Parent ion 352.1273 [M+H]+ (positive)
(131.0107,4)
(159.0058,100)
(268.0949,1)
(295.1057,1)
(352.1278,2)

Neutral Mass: 351.1195
Formula: C17H16F3N3O2
Smiles: Cc1noc(C23CCCC2CN(C(=O)c2c(F)ccc(F)c2F)C3)n1
Instrument: Bruker timsTOF Pro 2
Collision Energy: 40 eV
Ccs: 169.7
